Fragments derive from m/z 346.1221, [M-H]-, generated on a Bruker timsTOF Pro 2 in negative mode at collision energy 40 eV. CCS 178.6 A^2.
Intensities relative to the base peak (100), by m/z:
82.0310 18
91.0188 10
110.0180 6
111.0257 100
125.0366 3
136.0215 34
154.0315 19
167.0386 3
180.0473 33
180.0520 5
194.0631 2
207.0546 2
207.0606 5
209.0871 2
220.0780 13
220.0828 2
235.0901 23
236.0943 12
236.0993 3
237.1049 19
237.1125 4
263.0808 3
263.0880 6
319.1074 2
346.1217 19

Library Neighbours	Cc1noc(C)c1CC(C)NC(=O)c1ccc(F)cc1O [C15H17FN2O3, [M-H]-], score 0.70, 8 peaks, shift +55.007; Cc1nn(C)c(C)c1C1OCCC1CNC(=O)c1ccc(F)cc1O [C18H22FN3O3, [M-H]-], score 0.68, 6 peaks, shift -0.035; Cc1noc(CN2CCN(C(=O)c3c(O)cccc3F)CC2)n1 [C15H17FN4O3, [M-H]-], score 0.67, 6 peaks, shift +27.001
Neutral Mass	347.1281
Formula	C17H18FN3O4
Precursor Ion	C17H17FN3O4-
Fragments	237.1049 C12H14FN2O2-, 235.0901 C12H12FN2O2-, 180.0473 C9H7FNO2-, 136.0215 C7H3FNO-, 111.0257 C6H4FO-
Smiles	Cc1cc(C(=O)N2CCCC(NC(=O)c3cccc(F)c3O)C2)on1
